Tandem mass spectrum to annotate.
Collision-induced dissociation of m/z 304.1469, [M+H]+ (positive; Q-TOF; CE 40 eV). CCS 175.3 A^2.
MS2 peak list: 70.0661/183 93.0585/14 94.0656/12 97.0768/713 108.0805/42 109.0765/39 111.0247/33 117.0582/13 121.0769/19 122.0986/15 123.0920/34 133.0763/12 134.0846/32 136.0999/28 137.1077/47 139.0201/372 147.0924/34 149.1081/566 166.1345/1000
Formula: C16H18FN3O2
Smiles: Cc1c(C2CCCN2C(=O)c2cc(F)ccc2O)cnn1C
